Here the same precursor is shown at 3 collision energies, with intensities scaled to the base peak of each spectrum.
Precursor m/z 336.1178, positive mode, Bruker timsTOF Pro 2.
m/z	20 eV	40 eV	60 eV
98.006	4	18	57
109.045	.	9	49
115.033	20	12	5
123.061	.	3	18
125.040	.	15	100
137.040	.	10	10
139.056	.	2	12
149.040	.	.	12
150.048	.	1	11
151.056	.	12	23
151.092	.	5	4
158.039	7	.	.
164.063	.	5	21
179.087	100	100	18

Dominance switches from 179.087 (C11H12FO+) to 125.040 (C7H6FO+) across the collision energy range.
Question: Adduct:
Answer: [M+H]+
Question: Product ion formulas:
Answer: 179.087 C11H12FO+; 151.056 C9H8FO+; 149.040 C9H6FO+; 139.056 C8H8FO+; 125.040 C7H6FO+; 123.061 C8H8F+; 115.033 C4H7N2S+; 109.045 C7H6F+
Question: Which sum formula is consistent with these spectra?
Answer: C16H18FN3O2S
Question: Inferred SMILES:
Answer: c1scnc1CNC(=O)NC1CC(C)(C)Oc2cc(F)ccc21
